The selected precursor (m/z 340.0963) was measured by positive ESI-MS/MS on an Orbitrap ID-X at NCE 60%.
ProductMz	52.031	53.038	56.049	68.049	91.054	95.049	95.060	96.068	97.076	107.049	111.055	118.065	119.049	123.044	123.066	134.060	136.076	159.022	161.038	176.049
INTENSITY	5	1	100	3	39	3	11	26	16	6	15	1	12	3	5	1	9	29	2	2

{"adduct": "[M+H]+", "formula": "C14H17N3O5S", "precursor_ion": "C14H18N3O5S+", "fragments": "159.022 C5H7N2O2S+, 119.049 C8H7O+, 97.076 C5H9N2+, 96.068 C5H8N2+, 91.054 C7H7+", "diagnostic_ions": "136.076 = tyrosine immonium; 107.049 = hydroxybenzyl; 91.054 = benzyl/tropylium", "smiles": "Cc1c(S(=O)(=O)NC(Cc2ccc(O)cc2)C(=O)O)cnn1C"}
